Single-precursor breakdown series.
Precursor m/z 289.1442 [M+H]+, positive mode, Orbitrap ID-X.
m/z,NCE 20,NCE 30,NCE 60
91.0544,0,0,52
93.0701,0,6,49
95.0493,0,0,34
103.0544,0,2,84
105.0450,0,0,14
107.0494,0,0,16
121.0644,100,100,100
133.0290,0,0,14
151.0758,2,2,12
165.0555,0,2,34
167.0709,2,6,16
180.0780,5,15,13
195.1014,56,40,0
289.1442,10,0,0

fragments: 195.1014 C11H15O3+; 180.0780 C10H12O3+; 167.0709 C9H11O3+; 165.0555 C9H9O3+; 151.0758 C9H11O2+; 133.0290 C8H5O2+; 121.0644 C8H9O+; 107.0494 C7H7O+
formula: C17H20O4
class: Phenylpropanoids and polyketides / Stilbenes
smiles: COc1cc(CCc2ccccc2O)cc(OC)c1OC
name: Batatasin V
